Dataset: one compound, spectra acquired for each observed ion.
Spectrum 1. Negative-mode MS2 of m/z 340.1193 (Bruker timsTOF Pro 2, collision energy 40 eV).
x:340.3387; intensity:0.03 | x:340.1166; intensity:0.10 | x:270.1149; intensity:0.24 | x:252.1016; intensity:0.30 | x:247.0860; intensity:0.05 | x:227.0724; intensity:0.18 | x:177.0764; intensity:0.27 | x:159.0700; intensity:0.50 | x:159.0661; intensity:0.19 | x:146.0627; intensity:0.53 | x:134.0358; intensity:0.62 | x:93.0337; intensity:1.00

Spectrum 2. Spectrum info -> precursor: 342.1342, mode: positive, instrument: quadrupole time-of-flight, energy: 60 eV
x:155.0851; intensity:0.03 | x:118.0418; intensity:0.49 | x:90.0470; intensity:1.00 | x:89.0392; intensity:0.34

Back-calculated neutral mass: 341.1266 from 340.1193 as [M-H]-, 341.1269 from 342.1342 as [M+H]+.
What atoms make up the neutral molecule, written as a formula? C19H19NO5. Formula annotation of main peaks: from the [M+H]+ precursor, 155.0851 C12H11+, 118.0418 C8H6O+, 90.0470 C7H6+, 89.0392 C7H5+. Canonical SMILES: O=C(O)C1CN(C(=O)c2ccc(COc3ccccc3)cc2)CCO1. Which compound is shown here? 4-[4-(phenoxymethyl)benzoyl]morpholine-2-carboxylic acid.
